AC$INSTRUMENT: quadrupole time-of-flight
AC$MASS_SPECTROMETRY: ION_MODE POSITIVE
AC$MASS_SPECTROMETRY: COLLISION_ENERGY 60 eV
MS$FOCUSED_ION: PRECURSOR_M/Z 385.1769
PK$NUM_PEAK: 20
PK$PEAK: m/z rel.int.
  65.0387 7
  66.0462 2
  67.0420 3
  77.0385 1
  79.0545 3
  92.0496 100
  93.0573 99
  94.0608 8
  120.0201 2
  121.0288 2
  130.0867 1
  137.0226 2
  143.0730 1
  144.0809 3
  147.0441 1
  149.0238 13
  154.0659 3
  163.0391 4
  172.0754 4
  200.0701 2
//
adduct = [M+H]+
formula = C21H24N2O5
fragments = 172.0754 C11H10NO+, 163.0391 C9H7O3+, 93.0573 C6H7N+, 92.0496 C6H6N+, 65.0387 C5H5+
smiles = CCOc1cc(C(=O)N2CCC(C(=O)O)CC2)ccc1OCc1cccnc1
name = 1-{3-ethoxy-4-[(pyridin-3-yl)methoxy]benzoyl}piperidine-4-carboxylic acid
